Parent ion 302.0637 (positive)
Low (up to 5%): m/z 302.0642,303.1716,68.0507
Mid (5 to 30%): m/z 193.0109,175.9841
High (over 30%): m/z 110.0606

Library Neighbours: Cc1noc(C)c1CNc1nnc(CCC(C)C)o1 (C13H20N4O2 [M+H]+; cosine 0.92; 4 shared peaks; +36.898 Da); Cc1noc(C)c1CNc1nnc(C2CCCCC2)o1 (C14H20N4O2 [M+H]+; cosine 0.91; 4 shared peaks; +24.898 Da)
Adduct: [M+H]+
Candidate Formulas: C11H15N3O3S2 (+3.1 ppm), C9H12FN7S2 (-5.1 ppm), C11H7F4N5O (-7.5 ppm); 49 CHNOPSFCl formulas within 10 ppm
Formula: C11H15N3O3S2
Rdbe: 6
Smiles: Cc1noc(C)c1CNCc1ccsc1S(N)(=O)=O
Instrument: Bruker timsTOF Pro 2
Collision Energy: 20 eV
Ccs: 166.2
